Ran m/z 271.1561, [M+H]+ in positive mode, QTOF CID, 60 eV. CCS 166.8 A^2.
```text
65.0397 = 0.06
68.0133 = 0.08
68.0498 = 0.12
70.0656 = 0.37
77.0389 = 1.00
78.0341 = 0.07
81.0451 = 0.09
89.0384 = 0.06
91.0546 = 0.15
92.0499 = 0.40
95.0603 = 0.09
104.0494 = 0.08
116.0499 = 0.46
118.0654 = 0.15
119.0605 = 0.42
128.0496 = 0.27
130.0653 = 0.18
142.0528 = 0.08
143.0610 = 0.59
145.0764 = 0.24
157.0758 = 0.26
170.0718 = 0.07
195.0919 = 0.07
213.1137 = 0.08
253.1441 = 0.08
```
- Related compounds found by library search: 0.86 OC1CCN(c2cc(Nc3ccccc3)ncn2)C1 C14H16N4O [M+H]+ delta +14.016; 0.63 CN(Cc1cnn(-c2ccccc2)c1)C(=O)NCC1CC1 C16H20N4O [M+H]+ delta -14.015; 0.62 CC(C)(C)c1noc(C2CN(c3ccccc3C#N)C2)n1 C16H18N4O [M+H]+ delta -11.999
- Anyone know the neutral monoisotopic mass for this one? 270.1481
- Top-ranked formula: C15H18N4O
- Which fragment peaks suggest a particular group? 77.0389 = phenyl; 70.0656 = pyrrolinium (proline/pyrrolidine immonium)
- Which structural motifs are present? alcohol; aniline nitrogen; benzene ring; pyrrolidine; pyrimidine
- Can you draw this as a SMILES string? Cc1nc(Nc2ccccc2)cc(N2CCC(O)C2)n1
- Which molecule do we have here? (3S)-1-[2-methyl-6-(phenylamino)pyrimidin-4-yl]pyrrolidin-3-ol
